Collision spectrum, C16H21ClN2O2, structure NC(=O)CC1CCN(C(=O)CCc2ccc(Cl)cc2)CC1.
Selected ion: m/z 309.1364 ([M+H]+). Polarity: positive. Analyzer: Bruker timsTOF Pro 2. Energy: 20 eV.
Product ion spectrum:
                 m/z    RelativeIntensity
             309.138                 1.00
             143.119                 0.62
             126.092                 0.52
             139.032                 0.06
             125.108                 0.04
              82.066                 0.02
